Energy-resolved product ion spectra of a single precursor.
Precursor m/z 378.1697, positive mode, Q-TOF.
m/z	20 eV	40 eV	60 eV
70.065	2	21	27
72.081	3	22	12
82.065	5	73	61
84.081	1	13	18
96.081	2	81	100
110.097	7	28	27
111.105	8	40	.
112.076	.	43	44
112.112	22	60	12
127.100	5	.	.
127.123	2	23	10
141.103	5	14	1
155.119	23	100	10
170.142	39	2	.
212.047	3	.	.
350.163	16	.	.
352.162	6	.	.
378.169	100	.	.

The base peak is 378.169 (C18H25ClN5O2+) when the collision energy is low and 96.081 (C6H10N+) when it is high.
How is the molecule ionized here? [M+H]+
Formula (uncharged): C18H24ClN5O2
Candidate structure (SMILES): CCN1CCC(NC(=O)Cn2cc(-c3ccc(Cl)c(OC)c3)nn2)CC1
